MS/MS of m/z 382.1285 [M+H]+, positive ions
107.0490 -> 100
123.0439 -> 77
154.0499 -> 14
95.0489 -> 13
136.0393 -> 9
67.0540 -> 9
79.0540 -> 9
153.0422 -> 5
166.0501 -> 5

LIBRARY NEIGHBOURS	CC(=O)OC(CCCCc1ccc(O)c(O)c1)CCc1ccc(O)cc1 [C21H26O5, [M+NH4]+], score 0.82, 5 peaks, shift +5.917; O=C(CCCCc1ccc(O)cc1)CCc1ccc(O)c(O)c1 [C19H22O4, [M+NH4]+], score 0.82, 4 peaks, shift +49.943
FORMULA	C21H19NO6
RDBE	13
CLASS	Benzenoids > Benzene and substituted derivatives > Phenylmethylamines
SMILES	O=C(O)c1cc(N(Cc2ccccc2O)Cc2cc(O)ccc2O)ccc1O
NAME	Lavendustin A
INSTRUMENT	Orbitrap ID-X
COLLISION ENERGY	NCE 60
